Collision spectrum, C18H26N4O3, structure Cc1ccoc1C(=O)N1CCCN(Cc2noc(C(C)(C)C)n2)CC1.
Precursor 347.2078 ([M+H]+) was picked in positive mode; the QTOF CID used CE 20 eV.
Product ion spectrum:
166.0866 / 83; 178.0866 / 410; 209.1292 / 21; 221.1290 / 1000; 347.2083 / 309
